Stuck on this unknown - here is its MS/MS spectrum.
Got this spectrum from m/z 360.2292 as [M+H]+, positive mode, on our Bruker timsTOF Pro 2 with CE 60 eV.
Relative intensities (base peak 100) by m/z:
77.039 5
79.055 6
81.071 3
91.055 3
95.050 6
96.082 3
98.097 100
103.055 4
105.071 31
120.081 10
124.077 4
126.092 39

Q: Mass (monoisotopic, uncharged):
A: 359.2209
Q: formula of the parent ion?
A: C20H30N3O3+
Q: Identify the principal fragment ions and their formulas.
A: 126.092 C7H12NO+; 105.071 C8H9+; 98.097 C6H12N+
Q: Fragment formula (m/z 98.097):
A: C6H12N+
Q: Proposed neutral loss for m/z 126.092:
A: C13H18N2O2
Q: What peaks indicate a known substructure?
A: 91.055 = benzyl/tropylium, 77.039 = phenyl
Q: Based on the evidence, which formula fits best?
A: C20H29N3O3
Q: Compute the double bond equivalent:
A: 8
Q: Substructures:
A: amide, lactam, tertiary amine, benzene ring, morpholine
Q: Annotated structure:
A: N(Cc1cccc(CN2CCOCC2)c1)C(=O)CN1CCCCCC1=O
